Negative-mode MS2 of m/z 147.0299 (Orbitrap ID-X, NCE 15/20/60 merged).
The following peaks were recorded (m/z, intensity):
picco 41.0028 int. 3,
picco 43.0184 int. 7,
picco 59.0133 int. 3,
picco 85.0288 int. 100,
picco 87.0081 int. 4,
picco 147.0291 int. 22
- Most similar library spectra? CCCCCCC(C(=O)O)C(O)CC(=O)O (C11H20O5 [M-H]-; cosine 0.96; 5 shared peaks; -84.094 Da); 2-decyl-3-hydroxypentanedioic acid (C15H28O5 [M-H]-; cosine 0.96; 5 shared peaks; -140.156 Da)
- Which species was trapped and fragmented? [M-H]-
- What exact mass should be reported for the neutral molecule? 148.0372
- MolecularFormula: C5H8O5
- Identify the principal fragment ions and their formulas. 87.0081 C3H3O3-, 85.0288 C4H5O2-, 59.0133 C2H3O2-, 43.0184 C2H3O-, 41.0028 C2HO-
- Biosynthetic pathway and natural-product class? Fatty acids > Fatty Acids and Conjugates > Dicarboxylic acids
- Compound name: 3-HYDROXYGLUTARIC ACID
- SMILES: O=C(O)CC(O)CC(=O)O
